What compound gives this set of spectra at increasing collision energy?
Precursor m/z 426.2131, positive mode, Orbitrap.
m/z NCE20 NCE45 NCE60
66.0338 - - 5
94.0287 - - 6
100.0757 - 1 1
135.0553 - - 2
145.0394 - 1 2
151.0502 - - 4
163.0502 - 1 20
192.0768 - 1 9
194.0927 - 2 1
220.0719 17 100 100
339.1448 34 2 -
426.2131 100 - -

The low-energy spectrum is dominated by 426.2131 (C22H28N5O4+), the high-energy spectrum by 220.0719 (C10H10N3O3+).
adduct: [M+H]+
fragments: 339.1448 C18H19N4O3+, 220.0719 C10H10N3O3+, 163.0502 C8H7N2O2+
formula: C22H27N5O4
smiles: n1(C)c(=O)n(C)c(=O)c2cc(C(=O)Nc3ccc(CCN4CCOCC4)cc3)n(C)c21
